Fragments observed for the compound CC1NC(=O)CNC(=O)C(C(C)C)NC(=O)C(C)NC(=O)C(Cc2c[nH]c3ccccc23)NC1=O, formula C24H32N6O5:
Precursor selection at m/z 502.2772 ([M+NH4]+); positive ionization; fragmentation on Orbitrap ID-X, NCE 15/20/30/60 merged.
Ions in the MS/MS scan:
• mz:72.0807 ab:100
• mz:130.0653 ab:31
• mz:159.0919 ab:66
• mz:228.1348 ab:45
• mz:258.1240 ab:40
• mz:299.1720 ab:45
• mz:457.2561 ab:50
• mz:485.2507 ab:56
